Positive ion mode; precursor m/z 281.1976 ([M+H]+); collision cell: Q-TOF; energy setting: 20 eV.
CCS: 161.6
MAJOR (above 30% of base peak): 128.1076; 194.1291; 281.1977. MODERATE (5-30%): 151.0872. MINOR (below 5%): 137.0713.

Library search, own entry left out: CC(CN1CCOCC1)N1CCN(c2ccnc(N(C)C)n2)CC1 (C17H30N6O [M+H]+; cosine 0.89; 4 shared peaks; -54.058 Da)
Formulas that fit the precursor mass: C14H24N4O2 (+1.4 ppm), C11H25FN4O3 (-2.7 ppm), C13H29ClN2O2 (-5.1 ppm), C13H28O6 (+6.2 ppm); 6 CHNOPSFCl formulas within 10 ppm
From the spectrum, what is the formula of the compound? C14H24N4O2
Note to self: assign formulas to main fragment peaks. 194.1291 C10H16N3O+; 151.0872 C8H11N2O+; 128.1076 C7H14NO+
Which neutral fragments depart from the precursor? C4H9NO (morpholine) to 194.1291
Predicted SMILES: COc1ccc(CN(C)C(C)CN2CCOCC2)nn1
